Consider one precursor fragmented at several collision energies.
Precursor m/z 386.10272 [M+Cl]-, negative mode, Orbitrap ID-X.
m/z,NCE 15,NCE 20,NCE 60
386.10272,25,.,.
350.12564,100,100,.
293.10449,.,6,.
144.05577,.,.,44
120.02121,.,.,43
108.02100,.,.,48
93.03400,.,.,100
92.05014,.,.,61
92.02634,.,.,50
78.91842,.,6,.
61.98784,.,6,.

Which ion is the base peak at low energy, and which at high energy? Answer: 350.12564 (C18H16N5O3-) and 93.03400 (C6H5O-), respectively.
- Determine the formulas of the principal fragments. 350.12564 C18H16N5O3-; 93.03400 C6H5O-; 92.05014 C6H6N-
- Best-fit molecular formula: C18H17N5O3
- Which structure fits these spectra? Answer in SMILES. NC(=O)COc1ccc(C(=O)NCc2ccnc(-n3ccnc3)c2)cc1
